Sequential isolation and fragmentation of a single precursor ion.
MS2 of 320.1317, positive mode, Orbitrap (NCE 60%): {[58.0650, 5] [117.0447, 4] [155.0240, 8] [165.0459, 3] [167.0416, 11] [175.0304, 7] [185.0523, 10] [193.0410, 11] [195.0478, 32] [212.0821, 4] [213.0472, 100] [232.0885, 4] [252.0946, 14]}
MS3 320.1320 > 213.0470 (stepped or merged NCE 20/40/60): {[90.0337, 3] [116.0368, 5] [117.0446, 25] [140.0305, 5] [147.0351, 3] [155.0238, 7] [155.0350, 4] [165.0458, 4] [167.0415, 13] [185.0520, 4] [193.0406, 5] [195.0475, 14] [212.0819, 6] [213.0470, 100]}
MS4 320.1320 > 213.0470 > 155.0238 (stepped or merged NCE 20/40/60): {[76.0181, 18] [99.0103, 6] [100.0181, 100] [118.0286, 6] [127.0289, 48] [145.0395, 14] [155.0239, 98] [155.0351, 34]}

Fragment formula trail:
C15H16F2N5O+ -(C3H10FN3)-> C12H6FN2O+ -(C3H3F)-> C9H3N2O+
Adduct	[M+H]+
Formula	C15H15F2N5O
Smiles	O=C(c1cccc2[nH]c(C(F)F)nc12)N(C)CCn1cccn1
